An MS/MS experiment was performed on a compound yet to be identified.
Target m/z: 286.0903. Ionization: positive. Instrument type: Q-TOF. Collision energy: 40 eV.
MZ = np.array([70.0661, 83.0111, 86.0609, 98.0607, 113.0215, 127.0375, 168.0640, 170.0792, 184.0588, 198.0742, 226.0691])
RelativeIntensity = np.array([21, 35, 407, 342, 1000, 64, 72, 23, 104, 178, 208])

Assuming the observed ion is [M+H]+, M is 286.0903 - 1.0073 = 285.0830 Da.
Elemental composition C10H14F3NO5 (+2.2 ppm, RDBE 3), picked from 29 formulas within 10 ppm.
MS2 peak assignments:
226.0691 C8H11F3NO3+, loss of acetic acid (C2H4O2)
198.0742 C7H11F3NO2+, loss of C3H4O3
184.0588 C6H9F3NO2+, loss of C4H6O3
168.0640 C6H9F3NO+, loss of C4H6O4
113.0215 C3H4F3O+, loss of C7H11NO4
98.0607 C5H8NO+, loss of C5H7F3O4
86.0609 C4H8NO+, loss of C6H7F3O4
83.0111 C2H2F3+, loss of C8H13NO5
Bond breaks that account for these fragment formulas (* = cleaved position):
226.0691 *C1COCCN1C(=O)COCC(F)(F)F
184.0588 *CCN(*)C(=O)COCC(F)(F)F
113.0215 *COCC(F)(F)F
98.0607 *CC1COCCN1*
Match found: C10H14F3NO5 / O=C(O)CC1COCCN1C(=O)COCC(F)(F)F
